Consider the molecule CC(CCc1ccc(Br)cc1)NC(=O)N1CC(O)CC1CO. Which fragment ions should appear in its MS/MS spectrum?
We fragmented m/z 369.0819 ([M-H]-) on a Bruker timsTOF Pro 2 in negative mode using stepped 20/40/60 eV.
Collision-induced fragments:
78.9197 25 Br-
86.0245 41 C3H4NO2-
98.0612 74 C5H8NO-
114.0552 131 C5H8NO2-
116.0711 999 C5H10NO2-
369.0836 274 C16H22BrN2O3-
CCS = 184.1
